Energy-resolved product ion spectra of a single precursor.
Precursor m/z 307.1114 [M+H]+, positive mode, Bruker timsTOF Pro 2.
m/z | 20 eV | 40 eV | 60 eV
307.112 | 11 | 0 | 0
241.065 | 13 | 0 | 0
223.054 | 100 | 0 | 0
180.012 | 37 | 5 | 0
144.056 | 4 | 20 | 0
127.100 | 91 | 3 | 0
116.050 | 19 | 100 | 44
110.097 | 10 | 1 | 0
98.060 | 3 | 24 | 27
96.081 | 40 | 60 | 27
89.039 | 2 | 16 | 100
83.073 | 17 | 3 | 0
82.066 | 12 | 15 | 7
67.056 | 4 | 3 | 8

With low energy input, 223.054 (C10H11N2O2S+) is the prominent product ion; with high energy input, 89.039 (C7H5+) is.
Fragments: 241.065 C10H13N2O3S+; 223.054 C10H11N2O2S+; 180.012 C8H6NO2S+; 127.100 C7H13NO+; 116.050 C8H6N+; 110.097 C7H12N+; 98.060 C5H8NO+; 96.081 C6H10N+
Formula: C15H18N2O3S
Smiles: Cc1cc(S(=O)(=O)N2CCOCC3(CC3)C2)ccc1C#N
